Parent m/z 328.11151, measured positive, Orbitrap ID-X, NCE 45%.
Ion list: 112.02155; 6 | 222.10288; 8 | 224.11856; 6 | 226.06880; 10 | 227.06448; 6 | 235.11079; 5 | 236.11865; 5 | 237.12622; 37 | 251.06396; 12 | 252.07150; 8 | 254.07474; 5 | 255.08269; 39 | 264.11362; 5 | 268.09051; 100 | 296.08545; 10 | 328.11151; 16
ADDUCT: [M+H]+
FORMULA: C17H17N3O2S
GROUPS: ester; methoxy; thioether; benzene ring; pyrazole; pyrimidine
SMILES: COC(=O)CSc1cc(C)nc2c(-c3ccccc3)c(C)nn12
